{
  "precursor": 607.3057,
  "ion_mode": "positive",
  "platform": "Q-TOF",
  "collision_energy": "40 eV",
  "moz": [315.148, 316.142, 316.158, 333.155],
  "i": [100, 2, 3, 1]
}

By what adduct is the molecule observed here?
[2M+Na]+
What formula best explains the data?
C16H21FN2O2
Any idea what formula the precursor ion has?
C32H42F2N4NaO4+
